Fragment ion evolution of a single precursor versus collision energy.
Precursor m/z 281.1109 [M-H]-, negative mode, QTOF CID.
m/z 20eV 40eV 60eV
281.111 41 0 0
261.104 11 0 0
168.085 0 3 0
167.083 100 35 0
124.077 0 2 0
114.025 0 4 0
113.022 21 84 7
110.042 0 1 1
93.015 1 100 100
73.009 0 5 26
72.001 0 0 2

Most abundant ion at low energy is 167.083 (C8H11N2O2-); at high energy it is 93.015 (C6H2F-).
{"formula": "C14H16F2N2O2", "smiles": "NC(=O)C1(NC(=O)c2cc(F)ccc2F)CCCCC1"}
